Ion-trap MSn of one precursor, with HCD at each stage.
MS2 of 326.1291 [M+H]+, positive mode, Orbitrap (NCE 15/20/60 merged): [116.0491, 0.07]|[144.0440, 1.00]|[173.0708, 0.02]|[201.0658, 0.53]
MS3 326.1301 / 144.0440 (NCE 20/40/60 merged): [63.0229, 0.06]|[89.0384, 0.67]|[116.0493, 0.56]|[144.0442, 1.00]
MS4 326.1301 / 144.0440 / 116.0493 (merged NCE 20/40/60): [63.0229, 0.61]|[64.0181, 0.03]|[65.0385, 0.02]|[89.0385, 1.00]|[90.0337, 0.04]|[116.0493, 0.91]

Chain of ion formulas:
C18H17FN3O2+, minus C9H11FN2O gives C9H6NO+, minus CO gives C8H6N+
FORMULA	C18H16FN3O2
SMILES	Cc1ccc(NC(=O)CNC(=O)c2c[nH]c3ccccc23)cc1F
